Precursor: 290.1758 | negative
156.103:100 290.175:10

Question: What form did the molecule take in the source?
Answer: [M-H]-
Question: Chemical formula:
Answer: C17H25NO3
Question: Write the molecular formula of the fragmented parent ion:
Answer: C17H24NO3-
Question: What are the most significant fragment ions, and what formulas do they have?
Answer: 156.103 C8H14NO2-
Question: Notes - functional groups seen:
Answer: amide, alcohol, benzene ring
Question: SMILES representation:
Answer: CC(C(=O)NC(CO)Cc1ccccc1)C1CCOCC1
Question: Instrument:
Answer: Bruker timsTOF Pro 2
Question: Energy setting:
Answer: stepped 20/40 eV
Question: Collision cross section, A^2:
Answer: 173.4
